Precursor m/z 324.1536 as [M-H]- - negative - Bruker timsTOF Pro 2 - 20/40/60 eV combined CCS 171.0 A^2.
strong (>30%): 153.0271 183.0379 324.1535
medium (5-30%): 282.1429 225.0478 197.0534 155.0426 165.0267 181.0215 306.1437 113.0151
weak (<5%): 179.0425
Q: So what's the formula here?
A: C16H21F2N3O2
Q: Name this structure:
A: N-(4,5-difluoro-2-{[2-(3-methylpiperidin-1-yl)-2-oxoethyl]amino}phenyl)acetamide
Q: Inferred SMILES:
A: CC(=O)Nc1cc(F)c(F)cc1NCC(=O)N1CCCC(C)C1
